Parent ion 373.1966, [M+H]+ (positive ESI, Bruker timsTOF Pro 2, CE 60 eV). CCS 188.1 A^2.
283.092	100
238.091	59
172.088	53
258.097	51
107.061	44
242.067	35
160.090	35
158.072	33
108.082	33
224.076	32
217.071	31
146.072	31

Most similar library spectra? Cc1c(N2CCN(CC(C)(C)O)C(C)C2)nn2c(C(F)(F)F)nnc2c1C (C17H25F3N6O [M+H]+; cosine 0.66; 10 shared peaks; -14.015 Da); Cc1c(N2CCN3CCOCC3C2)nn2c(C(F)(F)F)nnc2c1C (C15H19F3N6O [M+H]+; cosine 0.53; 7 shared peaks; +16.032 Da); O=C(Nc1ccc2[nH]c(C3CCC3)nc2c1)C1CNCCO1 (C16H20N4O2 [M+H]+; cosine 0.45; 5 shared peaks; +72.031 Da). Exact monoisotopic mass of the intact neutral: 372.1885. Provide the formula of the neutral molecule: C16H23F3N6O. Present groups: alcohol; tertiary amine; piperazine; trifluoromethyl. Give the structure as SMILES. Cc1c(N2CCN(CC(C)(C)O)CC2)nn2c(C(F)(F)F)nnc2c1C.
